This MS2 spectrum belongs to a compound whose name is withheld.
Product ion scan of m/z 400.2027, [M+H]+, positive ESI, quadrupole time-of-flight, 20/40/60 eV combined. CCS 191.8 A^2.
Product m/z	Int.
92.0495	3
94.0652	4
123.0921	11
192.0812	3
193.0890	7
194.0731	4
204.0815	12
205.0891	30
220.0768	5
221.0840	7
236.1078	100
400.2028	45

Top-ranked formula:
C25H25N3O2
Please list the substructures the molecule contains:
amide; methoxy; benzene ring; pyridine; indole
What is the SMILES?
COc1ccc(-c2[nH]c3ccccc3c2CCC(=O)N(C)Cc2cccnc2)cc1
